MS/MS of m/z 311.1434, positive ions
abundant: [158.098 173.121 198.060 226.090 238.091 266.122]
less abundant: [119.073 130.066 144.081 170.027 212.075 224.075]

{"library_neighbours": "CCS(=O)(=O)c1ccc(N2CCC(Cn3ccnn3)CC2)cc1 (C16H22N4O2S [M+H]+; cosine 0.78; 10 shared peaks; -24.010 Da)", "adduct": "[M+H]+", "candidate_formulas": "C14H27ClO3S (-2.6 ppm), C15H22N2O3S (+3.3 ppm), C12H18N6O4 (-9.1 ppm), C20H22OS (-9.7 ppm); 37 CHNOPSFCl formulas within 10 ppm", "formula": "C15H22N2O3S", "smiles": "CCS(=O)(=O)c1ccc(N2CC(C(N)=O)CCC2C)cc1", "instrument": "Bruker timsTOF Pro 2", "collision_energy": "40 eV", "ccs": "175.6"}
